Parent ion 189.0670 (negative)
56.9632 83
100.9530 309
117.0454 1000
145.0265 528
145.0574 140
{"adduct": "[M-H]-", "formula": "C10H10N2O2", "fragments": "117.0454 C7H5N2-", "rdbe": "7", "smiles": "c12ccccc1n(C(C)C(=O)O)cn2", "instrument": "Orbitrap ID-X", "collision_energy": "NCE 30"}
